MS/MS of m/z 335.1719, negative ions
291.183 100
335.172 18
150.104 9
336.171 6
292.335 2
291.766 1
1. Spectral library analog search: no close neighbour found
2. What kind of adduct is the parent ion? [M-H]-
3. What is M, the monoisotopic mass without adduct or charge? 336.1798
4. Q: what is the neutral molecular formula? C16H24N4O4
5. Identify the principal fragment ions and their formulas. 291.183 C15H23N4O2-; 150.104 C8H12N3-
6. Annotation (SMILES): CC1CN(C(=O)N2CCC(n3ccc(C(=O)O)n3)CC2)CC(C)O1
7. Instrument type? Bruker timsTOF Pro 2
8. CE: 20 eV
9. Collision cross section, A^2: 194.4
